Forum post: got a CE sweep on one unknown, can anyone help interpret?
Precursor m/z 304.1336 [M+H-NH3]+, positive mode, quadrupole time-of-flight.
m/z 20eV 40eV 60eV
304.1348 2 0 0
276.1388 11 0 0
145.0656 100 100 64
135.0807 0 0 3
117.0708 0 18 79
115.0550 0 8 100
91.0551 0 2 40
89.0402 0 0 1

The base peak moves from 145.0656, C10H9O+, at the lowest energy to 115.0550, C9H7+, at the highest.
Give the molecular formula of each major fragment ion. 276.1388 C19H18NO+; 145.0656 C10H9O+; 117.0708 C9H9+; 115.0550 C9H7+; 91.0551 C7H7+. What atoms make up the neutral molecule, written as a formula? C20H20N2O2. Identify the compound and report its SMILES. NC(=O)C1Cc2ccccc2CN1C(=O)c1ccc2c(c1)CCC2.
